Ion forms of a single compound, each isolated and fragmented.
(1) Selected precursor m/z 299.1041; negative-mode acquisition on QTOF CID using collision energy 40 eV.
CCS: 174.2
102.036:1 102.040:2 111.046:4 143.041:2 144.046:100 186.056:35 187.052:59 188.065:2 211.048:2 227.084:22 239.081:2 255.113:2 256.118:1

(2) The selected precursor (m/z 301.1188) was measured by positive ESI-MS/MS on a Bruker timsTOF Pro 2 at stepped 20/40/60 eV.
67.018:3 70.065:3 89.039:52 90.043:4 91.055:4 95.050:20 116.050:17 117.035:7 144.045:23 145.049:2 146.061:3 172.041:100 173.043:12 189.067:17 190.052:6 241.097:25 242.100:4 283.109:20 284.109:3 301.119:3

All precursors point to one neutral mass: 300.1114 from 299.1041 as [M-H]-, 300.1115 from 301.1188 as [M+H]+.
Question: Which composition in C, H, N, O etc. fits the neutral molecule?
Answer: C16H16N2O4
Question: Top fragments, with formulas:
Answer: from the [M+H]+ precursor, 241.097 C14H13N2O2+; 172.041 C10H6NO2+; 144.045 C9H6NO+; 95.050 C6H7O+; 89.039 C7H5+
Question: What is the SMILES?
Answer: n1coc(-c2cccc(C(=O)NC3(CC(=O)O)CCC3)c2)c1
